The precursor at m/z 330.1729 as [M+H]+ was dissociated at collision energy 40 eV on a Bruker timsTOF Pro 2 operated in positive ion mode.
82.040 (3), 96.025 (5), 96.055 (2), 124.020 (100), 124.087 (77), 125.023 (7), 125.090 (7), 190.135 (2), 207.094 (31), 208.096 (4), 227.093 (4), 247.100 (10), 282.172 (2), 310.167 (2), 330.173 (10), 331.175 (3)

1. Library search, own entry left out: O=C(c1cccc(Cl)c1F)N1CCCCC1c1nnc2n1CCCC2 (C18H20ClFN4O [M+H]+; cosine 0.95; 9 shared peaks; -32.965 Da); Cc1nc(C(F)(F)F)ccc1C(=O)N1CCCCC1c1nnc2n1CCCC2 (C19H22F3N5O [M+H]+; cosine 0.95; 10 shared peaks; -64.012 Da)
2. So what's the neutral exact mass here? 329.1652
3. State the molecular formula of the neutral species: C17H20FN5O
4. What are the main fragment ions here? 207.094 C11H12FN2O+; 124.087 C6H10N3+; 124.020 C6H3FNO+; 96.025 C5H3FN+
5. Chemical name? 3-fluoro-4-(2-{5H,6H,7H,8H-[1,2,4]triazolo[4,3-a]pyridin-3-yl}piperidine-1-carbonyl)pyridine
6. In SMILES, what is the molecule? C1CCN(C(=O)c2ccncc2F)C(c2nnc3n2CCCC3)C1
